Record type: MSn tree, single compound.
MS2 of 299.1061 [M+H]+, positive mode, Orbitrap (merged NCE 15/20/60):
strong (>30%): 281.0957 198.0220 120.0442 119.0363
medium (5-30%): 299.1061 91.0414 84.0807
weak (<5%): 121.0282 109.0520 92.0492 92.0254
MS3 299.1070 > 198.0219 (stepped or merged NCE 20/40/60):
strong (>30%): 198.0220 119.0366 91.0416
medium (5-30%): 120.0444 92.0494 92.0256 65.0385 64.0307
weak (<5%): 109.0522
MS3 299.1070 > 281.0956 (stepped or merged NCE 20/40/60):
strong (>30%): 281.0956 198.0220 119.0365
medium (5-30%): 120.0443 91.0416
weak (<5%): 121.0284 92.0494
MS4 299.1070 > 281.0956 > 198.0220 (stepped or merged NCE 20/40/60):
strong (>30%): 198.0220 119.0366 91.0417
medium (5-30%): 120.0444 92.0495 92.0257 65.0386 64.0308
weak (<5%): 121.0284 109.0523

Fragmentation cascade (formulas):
C13H19N2O4S+ -(C5H11NO)-> C8H8NO3S+
C13H19N2O4S+ -(H2O)-> C13H17N2O3S+ -(C5H9N)-> C8H8NO3S+
Question: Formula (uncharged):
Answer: C13H18N2O4S
Question: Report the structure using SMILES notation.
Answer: CS(=O)(=O)Nc1ccc(C(=O)NCC2(O)CCC2)cc1
